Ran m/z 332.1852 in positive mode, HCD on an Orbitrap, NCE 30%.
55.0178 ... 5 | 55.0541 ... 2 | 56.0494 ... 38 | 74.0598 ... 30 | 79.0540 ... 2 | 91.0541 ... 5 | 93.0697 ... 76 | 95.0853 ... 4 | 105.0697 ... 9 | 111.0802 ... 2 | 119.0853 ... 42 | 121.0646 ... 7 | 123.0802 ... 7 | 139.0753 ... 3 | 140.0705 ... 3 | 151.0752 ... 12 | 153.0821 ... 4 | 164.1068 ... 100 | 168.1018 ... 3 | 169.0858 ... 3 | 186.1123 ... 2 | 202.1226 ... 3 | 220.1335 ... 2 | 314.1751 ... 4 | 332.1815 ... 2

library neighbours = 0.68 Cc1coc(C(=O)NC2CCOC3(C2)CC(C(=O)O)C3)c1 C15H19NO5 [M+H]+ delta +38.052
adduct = [M+H]+
neutral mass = 331.1784
formula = C19H25NO4
precursor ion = C19H26NO4+
smiles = CCc1ccccc1CC(=O)NC1CCOC2(C1)CC(C(=O)O)C2
